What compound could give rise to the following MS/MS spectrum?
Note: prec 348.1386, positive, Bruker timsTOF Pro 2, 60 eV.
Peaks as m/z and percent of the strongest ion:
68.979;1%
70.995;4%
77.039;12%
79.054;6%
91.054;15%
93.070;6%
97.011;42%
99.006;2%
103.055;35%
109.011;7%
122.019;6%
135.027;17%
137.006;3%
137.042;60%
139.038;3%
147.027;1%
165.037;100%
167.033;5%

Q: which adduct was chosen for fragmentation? [M+H]+
Neutral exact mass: 347.1304
Which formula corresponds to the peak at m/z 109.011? C6H5S+
What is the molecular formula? C17H21N3O3S
Structure, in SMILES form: C1CCCc2c(C(=O)N3CC(OC)CC3c3nc(C)no3)csc21
